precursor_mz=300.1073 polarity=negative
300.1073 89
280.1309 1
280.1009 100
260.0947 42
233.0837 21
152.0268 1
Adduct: [M-H]-
Formula: C12H14F3N5O
Rdbe: 7
Smiles: Cc1[nH]nc(C(F)(F)F)c1C(=O)Nc1cnn(C(C)C)c1
Instrument: Orbitrap ID-X
Collision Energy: NCE 20%
